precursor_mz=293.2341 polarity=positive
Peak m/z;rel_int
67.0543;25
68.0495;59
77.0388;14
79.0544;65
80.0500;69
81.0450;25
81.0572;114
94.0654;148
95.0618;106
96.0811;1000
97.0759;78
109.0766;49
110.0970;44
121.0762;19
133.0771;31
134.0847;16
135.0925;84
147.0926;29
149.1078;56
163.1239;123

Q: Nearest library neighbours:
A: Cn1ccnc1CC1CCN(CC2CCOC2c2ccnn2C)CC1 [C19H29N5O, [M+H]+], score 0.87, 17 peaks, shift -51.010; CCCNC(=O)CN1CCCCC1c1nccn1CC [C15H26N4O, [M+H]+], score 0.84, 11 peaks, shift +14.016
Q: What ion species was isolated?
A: [M+H]+
Q: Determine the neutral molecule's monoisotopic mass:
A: 292.2263
Q: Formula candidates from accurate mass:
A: C16H28N4O (+1.8 ppm), C13H29FN4O2 (-2.2 ppm), C14H33N2O2P (-3.9 ppm), C15H33ClN2O (-4.5 ppm); 7 CHNOPSFCl formulas within 10 ppm
Q: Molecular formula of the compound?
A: C16H28N4O
Q: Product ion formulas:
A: 163.1239 C10H15N2+; 96.0811 C6H10N+; 94.0654 C6H8N+
Q: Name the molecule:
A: 3-{4-[(1-methyl-1H-imidazol-2-yl)methyl]piperidin-1-yl}-N-(propan-2-yl)propanamide
Q: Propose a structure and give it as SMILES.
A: CC(C)NC(=O)CCN1CCC(Cc2nccn2C)CC1
Q: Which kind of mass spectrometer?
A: Bruker timsTOF Pro 2
Q: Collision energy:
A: 60 eV
Q: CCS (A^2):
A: 172.4
